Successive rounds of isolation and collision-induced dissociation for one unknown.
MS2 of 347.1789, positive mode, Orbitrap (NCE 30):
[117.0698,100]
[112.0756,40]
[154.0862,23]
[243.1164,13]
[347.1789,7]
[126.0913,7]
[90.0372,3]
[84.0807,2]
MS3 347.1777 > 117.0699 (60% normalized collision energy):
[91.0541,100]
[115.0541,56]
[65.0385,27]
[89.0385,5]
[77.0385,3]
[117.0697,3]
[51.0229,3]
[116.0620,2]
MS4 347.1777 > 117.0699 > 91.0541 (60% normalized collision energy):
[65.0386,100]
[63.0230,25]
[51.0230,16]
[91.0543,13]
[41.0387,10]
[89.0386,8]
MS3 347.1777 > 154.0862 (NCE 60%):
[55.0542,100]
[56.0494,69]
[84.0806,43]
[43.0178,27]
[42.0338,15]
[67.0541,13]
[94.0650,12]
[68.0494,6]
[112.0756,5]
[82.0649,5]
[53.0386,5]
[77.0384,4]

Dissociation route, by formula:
C19H27N2O2S+ -(C10H18N2O2S)-> C9H9+ -(C2H2)-> C7H7+
C19H27N2O2S+ -(C11H15NS)-> C8H12NO2+
Which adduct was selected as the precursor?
[M+H]+
Formula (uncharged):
C19H26N2O2S
Compound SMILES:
CC(=O)N1CCC(C(=O)N2CCSC(c3ccccc3)CC2)CC1
